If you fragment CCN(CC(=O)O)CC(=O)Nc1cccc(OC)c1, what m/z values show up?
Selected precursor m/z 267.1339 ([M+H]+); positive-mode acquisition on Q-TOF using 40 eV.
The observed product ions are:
Large (over 30%): m/z 88.076 [C4H10NO+]	116.071 [C5H10NO2+]	136.076 [C8H10NO+]
Small (up to 5%): m/z 108.057 [C7H8O+]
Collision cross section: 163.4
